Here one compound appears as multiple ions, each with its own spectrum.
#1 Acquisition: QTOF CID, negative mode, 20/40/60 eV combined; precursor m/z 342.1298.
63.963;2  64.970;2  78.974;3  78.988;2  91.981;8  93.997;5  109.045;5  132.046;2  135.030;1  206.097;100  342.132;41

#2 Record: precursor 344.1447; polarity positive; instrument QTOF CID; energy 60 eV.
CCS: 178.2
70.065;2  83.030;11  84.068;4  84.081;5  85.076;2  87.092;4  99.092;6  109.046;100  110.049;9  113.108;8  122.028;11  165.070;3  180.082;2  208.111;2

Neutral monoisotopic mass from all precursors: 343.1371 from 342.1298 as [M-H]-, 343.1374 from 344.1447 as [M+H]+.
FORMULA: C15H22FN3O3S
FRAGMENTS: from the [M+H]+ precursor, 122.028 C3H8NO2S+, 113.108 C6H13N2+, 109.046 C7H6F+, 99.092 C5H11N2+, 84.081 C5H10N+
SMILES: CS(=O)(=O)NCCN1CCN(C(=O)Cc2ccccc2F)CC1
